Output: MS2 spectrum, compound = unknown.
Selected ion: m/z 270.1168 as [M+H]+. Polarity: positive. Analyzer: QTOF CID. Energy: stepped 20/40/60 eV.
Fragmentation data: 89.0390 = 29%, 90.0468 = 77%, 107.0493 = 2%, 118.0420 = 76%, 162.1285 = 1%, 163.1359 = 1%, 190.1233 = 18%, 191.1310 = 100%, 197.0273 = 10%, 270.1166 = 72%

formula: C13H19NO3S
groups: amide, benzene ring
smiles: CCN(CC)C(=O)c1ccc(CS(C)(=O)=O)cc1
